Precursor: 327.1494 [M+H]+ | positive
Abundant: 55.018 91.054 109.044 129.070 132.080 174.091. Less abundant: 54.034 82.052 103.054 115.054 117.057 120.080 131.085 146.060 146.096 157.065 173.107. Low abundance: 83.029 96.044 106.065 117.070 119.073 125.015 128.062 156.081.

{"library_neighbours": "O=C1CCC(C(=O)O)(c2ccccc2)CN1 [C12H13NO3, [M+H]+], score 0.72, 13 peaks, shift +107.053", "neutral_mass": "326.1431", "candidate_formulas": "C14H20ClFN6 (-0.2 ppm), C16H23ClF4 (-1.0 ppm), C12H16F2N8O (+1.9 ppm), C19H19FN2O2 (-2.9 ppm), C21H23ClO (-5.0 ppm); 23 CHNOPSFCl formulas within 5 ppm", "formula": "C19H19FN2O2", "fragments": "174.091 C11H12NO+; 146.096 C10H12N+; 132.080 C9H10N+; 129.070 C10H9+; 120.080 C8H10N+; 109.044 C7H6F+; 91.054 C7H7+; 55.018 C3H3O+", "diagnostic_ions": "109.044 = fluorobenzyl, 91.054 = benzyl/tropylium", "smiles": "O=C(Cc1cccc(F)c1)NC1CCC(=O)NC1c1ccccc1", "instrument": "Orbitrap ID-X", "collision_energy": "60% (normalized)"}
